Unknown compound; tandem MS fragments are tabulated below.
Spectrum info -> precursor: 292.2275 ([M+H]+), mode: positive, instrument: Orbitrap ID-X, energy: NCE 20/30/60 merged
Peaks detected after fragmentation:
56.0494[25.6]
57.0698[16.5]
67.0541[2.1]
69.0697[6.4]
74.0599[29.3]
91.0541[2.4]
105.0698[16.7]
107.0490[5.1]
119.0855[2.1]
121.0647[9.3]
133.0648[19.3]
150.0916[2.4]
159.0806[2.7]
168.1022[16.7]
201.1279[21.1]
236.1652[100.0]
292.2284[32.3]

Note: [M+H]+ assumed; M = 292.2275 - 1.0073 = 291.2202 Da.
Candidate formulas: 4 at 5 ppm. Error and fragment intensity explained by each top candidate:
C11H29N7S -1.0 ppm, 60%
C18H29NO2 +1.4 ppm, 91%
C15H30FNO3 -2.6 ppm, 28%
C13H30ClN5 +4.3 ppm, 34%
C18H29NO2 explains m/z 74.0599 as C3H8NO+, a fragment for which C11H29N7S has no subformula.
Fragments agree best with C18H29NO2, which has 5 rings plus double bonds and a +1.4 ppm error.
Product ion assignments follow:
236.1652 C14H22NO2+, loss of butene (C4H8)
201.1279 C14H17O+, loss of C4H13NO
168.1022 C9H14NO2+, loss of C9H16
133.0648 C9H9O+, loss of C9H21NO
121.0647 C8H9O+, loss of C10H21NO
105.0698 C8H9+, loss of C10H21NO2
74.0599 C3H8NO+, loss of C15H22O
57.0698 C4H9+, loss of C14H21NO2; butyl cation
56.0494 C3H6N+, loss of C15H24O2
Rough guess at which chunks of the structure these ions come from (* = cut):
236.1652 *NCC(O)COc1ccccc1C1CCCC1
201.1279 *CC(*)COc1ccccc1C1CCCC1
168.1022 *NCC(O)COc1ccccc1*
74.0599 *CC(O)CN*
The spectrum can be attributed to penbutolol, C18H29NO2, CC(C)(C)NCC(O)COc1ccccc1C1CCCC1.
